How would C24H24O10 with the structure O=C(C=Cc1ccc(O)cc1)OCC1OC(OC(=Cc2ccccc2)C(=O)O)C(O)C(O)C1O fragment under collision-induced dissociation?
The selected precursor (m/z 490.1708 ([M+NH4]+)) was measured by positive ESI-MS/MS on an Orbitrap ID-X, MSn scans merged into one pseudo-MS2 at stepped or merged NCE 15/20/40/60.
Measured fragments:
# over 30%
147.0441 [C9H7O2+], 119.0491 [C8H7O+], 91.0542 [C7H7+], 65.0386 [C5H5+]
# 5 to 30%
309.0976 [C15H17O7+], 291.0866 [C15H15O6+], 165.0549 [C9H9O3+]
# up to 5%
81.0334 [C5H5O+], 63.0229 [C5H3+]
